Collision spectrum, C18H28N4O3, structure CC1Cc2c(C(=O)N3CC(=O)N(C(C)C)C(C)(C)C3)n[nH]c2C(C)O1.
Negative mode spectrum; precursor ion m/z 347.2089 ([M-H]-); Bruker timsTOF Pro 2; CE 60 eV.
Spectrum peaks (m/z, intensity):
[(107.062, 999)|(134.048, 622)|(147.056, 389)|(91.018, 216)|(148.063, 181)|(218.130, 172)|(174.066, 82)|(149.073, 81)|(106.042, 59)|(188.081, 48)|(106.053, 45)|(132.056, 41)|(162.065, 40)|(161.107, 39)|(191.119, 24)|(91.054, 24)]
Ion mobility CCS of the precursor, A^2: 192.2
